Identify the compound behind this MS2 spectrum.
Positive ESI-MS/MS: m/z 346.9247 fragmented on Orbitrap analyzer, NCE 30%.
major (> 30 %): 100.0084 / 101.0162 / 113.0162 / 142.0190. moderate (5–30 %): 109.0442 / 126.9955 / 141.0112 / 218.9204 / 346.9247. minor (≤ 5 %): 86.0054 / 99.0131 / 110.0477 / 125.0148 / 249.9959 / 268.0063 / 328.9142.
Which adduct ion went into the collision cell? [M+H]+
Enter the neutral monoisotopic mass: 345.9178
Proposed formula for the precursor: C11H9BrClN2O2S+
m/z 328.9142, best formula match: C11H7BrClN2OS+
Elemental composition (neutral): C11H8BrClN2O2S
Unsaturation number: 8
SMILES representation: O=C(COc1ccc(Cl)cc1Br)Nc1nccs1
